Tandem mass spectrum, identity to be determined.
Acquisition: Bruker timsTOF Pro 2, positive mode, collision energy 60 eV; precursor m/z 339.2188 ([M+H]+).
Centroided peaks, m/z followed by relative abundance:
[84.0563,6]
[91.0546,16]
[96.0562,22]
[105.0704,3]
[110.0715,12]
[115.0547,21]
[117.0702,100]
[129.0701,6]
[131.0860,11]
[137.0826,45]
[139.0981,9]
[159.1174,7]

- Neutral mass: 338.2107
- What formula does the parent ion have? C20H27N4O+
- Which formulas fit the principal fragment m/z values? 137.0826 C6H9N4+, 117.0702 C9H9+, 96.0562 C4H6N3+
- State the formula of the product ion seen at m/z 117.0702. C9H9+
- Which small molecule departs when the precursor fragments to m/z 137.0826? C14H18O
- Do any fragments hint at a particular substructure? 91.0546 = benzyl/tropylium
- Chemical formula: C20H26N4O
- Unsaturation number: 10
- Structural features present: amide; benzene ring
- Structural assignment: Cc1nnc2n1CCN(C(=O)CC1CCC(C)(C)c3ccccc31)C2
